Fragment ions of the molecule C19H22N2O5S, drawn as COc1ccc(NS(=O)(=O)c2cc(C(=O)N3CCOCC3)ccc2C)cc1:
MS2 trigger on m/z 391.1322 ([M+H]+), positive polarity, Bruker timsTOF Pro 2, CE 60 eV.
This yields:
-----
80.050; 0.074 <C5H6N+>
89.039; 0.139 <C7H5+>
90.047; 0.389 <C7H6+>
95.049; 0.181 <C6H7O+>
108.045; 1.000 <C6H6NO+>
118.042; 0.484 <C8H6O+>
122.061; 0.588 <C7H8NO+>
123.068; 0.398 <C7H9NO+>
182.063; 0.028 <C9H12NOS+>
197.084; 0.039
199.063; 0.144
214.087; 0.055
-----
Collision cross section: 186.7
